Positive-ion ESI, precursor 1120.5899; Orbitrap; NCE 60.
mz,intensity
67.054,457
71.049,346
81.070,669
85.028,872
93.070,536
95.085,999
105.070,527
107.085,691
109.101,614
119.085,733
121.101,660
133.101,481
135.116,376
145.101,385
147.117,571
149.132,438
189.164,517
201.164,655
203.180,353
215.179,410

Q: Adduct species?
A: [M+NH4]+
Q: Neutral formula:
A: C54H86O23
Q: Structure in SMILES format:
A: CC1OC(OC2C(C(=O)O)OC(OC3CCC4(C)C(CCC5(C)C4CC=C4C6CC(C)(C)CCC6(C(=O)OC6OC(CO)C(O)C(O)C6O)CCC45C)C3(C)C)C(OC3OC(CO)C(O)C(O)C3O)C2O)C(O)C(O)C1O
Q: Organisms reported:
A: Schefflera arboricola
